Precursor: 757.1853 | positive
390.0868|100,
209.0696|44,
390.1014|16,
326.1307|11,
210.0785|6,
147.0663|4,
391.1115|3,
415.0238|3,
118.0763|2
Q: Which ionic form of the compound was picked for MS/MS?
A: [2M+Na]+
Q: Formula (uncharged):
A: C19H17N3O3S
Q: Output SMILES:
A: n1c(CN(C)S(=O)(=O)Cc2ccccc2C#N)coc1-c1ccccc1
Q: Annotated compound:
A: 1-(2-cyanophenyl)-N-methyl-N-[(2-phenyl-1,3-oxazol-4-yl)methyl]methanesulfonamide
Q: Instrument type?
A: Bruker timsTOF Pro 2
Q: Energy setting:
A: 60 eV
Q: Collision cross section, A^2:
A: 254.2
